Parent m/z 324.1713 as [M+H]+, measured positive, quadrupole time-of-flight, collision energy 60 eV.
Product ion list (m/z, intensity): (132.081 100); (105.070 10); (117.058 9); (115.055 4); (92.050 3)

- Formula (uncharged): C19H21N3O2
- What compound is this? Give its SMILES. CC(=O)N1CCc2ccccc2C1CC(=O)NCc1ccccn1
- What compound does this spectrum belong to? 2-(2-acetyl-1,2,3,4-tetrahydroisoquinolin-1-yl)-N-[(pyridin-2-yl)methyl]acetamide
